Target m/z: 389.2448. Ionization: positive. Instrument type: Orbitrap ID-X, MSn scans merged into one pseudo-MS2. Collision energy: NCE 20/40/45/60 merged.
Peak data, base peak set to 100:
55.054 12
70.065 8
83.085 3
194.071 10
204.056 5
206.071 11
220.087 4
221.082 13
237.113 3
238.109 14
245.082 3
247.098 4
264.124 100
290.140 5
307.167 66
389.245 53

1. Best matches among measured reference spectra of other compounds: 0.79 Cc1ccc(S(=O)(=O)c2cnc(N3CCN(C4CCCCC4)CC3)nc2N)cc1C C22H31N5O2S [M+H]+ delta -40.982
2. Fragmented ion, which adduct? [M+H]+
3. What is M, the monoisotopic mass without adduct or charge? 388.2375
4. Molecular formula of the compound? C23H28N6
5. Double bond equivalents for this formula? 13
6. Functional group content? secondary amine; pyridine; piperazine
7. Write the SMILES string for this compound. c1(-c2cc3cnccc3c(N3CCNCC3)n2)ccnc(NC2CCCCC2)c1
